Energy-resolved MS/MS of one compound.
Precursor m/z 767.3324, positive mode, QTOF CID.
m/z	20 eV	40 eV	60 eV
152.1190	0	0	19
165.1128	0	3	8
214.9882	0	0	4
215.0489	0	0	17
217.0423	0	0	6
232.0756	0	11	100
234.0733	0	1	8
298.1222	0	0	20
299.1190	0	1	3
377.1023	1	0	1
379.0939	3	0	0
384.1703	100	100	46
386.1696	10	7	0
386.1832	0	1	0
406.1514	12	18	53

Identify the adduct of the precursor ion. [2M+H]+
Formula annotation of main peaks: 384.1703 C16H26N5O4S+; 298.1222 C13H20N3O3S+; 152.1190 C8H14N3+
Q: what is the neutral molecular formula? C16H25N5O4S
Structure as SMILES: CC1(C)COc2c(S(=O)(=O)N3CCCC(N4CCNC4=O)C3)cnn2C1
Compound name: 1-[1-({6,6-dimethyl-5H,6H,7H-pyrazolo[3,2-b][1,3]oxazin-3-yl}sulfonyl)piperidin-3-yl]imidazolidin-2-one
